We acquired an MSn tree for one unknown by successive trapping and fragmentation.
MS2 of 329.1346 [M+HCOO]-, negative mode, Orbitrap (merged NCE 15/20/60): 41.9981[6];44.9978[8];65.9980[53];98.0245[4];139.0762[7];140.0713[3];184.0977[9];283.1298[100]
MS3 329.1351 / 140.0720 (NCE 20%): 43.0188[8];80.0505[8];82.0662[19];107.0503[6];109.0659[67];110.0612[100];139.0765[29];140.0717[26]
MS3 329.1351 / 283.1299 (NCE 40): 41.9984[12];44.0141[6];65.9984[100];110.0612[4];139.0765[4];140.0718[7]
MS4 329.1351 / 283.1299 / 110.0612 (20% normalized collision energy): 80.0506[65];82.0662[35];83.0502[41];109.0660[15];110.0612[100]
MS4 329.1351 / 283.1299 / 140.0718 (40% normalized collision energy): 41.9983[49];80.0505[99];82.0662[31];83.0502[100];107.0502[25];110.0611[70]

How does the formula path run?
C14H21N2O7-, minus C7H11NO5 gives C7H10NO2-
C14H21N2O7-, minus CH2O2 gives C13H19N2O5-, minus C7H11NO4 gives C6H8NO-
C14H21N2O7-, minus CH2O2 gives C13H19N2O5-, minus C6H9NO3 gives C7H10NO2-
Question: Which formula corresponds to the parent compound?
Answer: C13H20N2O5
Question: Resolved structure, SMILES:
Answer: COc1cc(C(=O)NC(CCO)C2CCOCC2)on1
